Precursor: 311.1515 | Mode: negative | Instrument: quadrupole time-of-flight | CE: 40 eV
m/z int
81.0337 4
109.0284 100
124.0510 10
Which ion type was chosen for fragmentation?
[M-H]-
Give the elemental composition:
C17H20N4O2
Label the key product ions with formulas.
124.0510 C5H6N3O-, 81.0337 C5H5O-
Structure, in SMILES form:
COc1ncncc1NC(=O)NC(Cc1ccccc1)C1CC1
